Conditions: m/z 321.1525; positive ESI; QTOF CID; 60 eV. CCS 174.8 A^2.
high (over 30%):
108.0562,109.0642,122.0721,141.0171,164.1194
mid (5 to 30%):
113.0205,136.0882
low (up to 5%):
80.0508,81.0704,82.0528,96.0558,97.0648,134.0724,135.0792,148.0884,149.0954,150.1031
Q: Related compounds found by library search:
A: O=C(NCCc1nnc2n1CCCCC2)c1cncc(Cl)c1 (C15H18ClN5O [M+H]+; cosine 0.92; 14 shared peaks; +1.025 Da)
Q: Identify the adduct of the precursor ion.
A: [M+H]+
Q: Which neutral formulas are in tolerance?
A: C16H18F2N4O (+1.1 ppm), C13H25ClN4OS (+4.6 ppm), C11H18F6N4 (+5.2 ppm); 38 CHNOPSFCl formulas within 10 ppm
Q: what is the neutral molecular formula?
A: C16H18F2N4O
Q: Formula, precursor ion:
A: C16H19F2N4O+
Q: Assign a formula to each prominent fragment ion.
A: 113.0205 C6H3F2+
Q: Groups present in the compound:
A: amide; benzene ring; aryl fluoride
Q: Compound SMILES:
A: C(CNC(=O)c1cc(F)ccc1F)c1nnc2n1CCCCC2
Q: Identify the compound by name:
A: 2,5-difluoro-N-(2-{5H,6H,7H,8H,9H-[1,2,4]triazolo[4,3-a]azepin-3-yl}ethyl)benzamide
